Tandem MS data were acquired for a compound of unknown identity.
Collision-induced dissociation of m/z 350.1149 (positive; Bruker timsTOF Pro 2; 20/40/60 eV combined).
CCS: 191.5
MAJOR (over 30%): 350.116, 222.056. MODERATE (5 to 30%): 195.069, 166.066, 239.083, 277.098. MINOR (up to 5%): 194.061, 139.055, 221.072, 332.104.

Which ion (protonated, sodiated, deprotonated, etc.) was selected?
[M+H]+
Molecular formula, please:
C19H15N3O4
Q: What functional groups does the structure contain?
amide, imide, benzene ring
Top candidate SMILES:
O=C1CCC(NC(=O)c2ccc3nc(-c4ccccc4)oc3c2)C(=O)N1
